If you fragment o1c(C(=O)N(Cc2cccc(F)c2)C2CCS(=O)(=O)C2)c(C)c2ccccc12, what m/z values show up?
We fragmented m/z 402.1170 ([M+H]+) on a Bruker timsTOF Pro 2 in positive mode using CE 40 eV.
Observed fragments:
BEGIN PEAKS
103.055 : 5
109.045 : 55
145.066 : 3
159.045 : 100
END PEAKS
